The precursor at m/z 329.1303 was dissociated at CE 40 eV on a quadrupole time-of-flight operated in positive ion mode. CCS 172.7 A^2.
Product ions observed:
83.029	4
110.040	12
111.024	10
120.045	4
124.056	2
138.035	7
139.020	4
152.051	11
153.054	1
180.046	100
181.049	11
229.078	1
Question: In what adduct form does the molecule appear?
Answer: [M+H]+
Question: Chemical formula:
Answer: C18H17FN2O3
Question: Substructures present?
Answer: amide, benzene ring, aryl fluoride
Question: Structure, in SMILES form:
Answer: CC(=O)Nc1ccc(F)c(C(=O)N2c3ccccc3OCC2C)c1
